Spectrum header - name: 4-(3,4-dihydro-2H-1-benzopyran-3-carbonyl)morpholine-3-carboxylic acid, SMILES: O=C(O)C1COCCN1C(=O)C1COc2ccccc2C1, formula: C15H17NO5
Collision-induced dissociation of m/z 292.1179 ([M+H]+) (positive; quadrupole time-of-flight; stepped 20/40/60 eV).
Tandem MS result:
77.0400 14.3
79.0554 11.9
86.0611 42.8
91.0551 2.5
103.0553 12.8
105.0712 81.1
115.0553 2.4
132.0666 82.2
133.0659 100.0
161.0606 10.2
246.1130 6.9
274.1087 2.1
292.1194 24.4
CCS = 163.3
